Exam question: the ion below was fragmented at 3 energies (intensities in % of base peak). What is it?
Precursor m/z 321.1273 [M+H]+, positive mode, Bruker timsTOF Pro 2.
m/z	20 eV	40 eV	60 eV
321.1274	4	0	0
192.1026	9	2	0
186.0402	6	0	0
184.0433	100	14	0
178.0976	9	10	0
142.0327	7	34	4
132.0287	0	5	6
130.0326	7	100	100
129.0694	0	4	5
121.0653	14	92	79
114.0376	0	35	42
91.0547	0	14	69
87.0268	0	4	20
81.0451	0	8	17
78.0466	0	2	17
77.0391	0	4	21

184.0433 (C8H10NO2S+) rules the low-energy spectrum, and 130.0326 (C5H8NOS+) rules the high-energy one.
1. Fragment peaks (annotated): 184.0433 C8H10NO2S+, 142.0327 C6H8NOS+, 130.0326 C5H8NOS+, 121.0653 C8H9O+, 114.0376 C5H8NS+, 91.0547 C7H7+, 78.0466 C6H6+, 77.0391 C6H5+
2. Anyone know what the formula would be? C16H20N2O3S
3. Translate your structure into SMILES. COc1cccc(CNC(=O)CCn2c(C)c(C)sc2=O)c1
